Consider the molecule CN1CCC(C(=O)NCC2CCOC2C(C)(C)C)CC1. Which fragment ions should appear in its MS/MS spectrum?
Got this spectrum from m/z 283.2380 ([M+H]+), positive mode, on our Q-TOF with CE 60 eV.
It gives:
| m/z | rel. int. | ion |
|---|---|---|
| 93.0582 | 73 | C6H7N+ |
| 94.0657 | 25 | C6H8N+ |
| 96.0818 | 29 | C6H10N+ |
| 98.0610 | 23 | C5H8NO+ |
| 98.0976 | 86 | C6H12N+ |
| 107.0736 | 24 | C7H9N+ |
| 108.0818 | 100 | C7H10N+ |
| 126.0921 | 91 | C7H12NO+ |
Ion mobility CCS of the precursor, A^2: 173.4
